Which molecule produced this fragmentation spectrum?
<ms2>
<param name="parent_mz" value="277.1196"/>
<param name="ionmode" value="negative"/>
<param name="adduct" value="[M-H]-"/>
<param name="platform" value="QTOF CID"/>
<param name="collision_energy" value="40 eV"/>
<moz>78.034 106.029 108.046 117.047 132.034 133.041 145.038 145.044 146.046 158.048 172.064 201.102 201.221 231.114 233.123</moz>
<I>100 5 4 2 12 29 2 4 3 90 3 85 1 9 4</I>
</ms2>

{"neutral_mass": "278.1267", "precursor_ion": "C14H17N2O4-", "fragments": "201.102 C12H13N2O-; 133.041 C7H5N2O-; 78.034 C5H4N-", "formula": "C14H18N2O4", "rdbe": "7", "groups": "carboxylic acid; amide; methoxy; pyridine", "smiles": "COc1ncccc1C(=O)NC1(C(=O)O)CCCCC1"}
